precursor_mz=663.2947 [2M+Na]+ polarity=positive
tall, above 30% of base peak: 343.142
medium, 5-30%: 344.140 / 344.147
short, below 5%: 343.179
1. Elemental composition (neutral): C20H20N2O2
2. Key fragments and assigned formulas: 343.142 C20H20N2NaO2+
3. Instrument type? Bruker timsTOF Pro 2
4. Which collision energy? stepped 20/40/60 eV
5. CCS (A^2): 252.0
